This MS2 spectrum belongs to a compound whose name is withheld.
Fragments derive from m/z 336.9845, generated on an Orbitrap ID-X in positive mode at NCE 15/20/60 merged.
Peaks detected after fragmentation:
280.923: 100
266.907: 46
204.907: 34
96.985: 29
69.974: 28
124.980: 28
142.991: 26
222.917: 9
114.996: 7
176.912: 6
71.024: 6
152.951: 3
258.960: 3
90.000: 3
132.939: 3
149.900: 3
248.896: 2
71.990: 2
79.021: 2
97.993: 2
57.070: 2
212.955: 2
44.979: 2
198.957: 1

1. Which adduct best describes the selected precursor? [M+H]+
2. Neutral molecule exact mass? 335.9779
3. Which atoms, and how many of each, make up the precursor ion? C10H14BrN2O4S+
4. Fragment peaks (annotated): 280.923 C6H6BrN2O4S+, 266.907 C5H4BrN2O4S+, 204.907 C4H2BrN2OS+
5. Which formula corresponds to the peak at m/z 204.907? C4H2BrN2OS+
6. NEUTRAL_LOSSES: C4H8 (butene) to 280.923
7. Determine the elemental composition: C10H13BrN2O4S
8. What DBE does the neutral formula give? 5
9. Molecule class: Azoles / Thiazoles
10. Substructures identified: ester; methoxy; carbamate; thiazole; aryl bromide
11. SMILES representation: COC(=O)c1nc(NC(=O)OC(C)(C)C)sc1Br
